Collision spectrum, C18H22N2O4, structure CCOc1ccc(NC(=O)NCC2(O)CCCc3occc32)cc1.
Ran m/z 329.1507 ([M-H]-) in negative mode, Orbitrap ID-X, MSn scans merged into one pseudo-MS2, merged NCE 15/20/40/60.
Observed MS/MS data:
**Intense** 41.998 192.066
**Moderate** 107.037
**Faint** 329.150
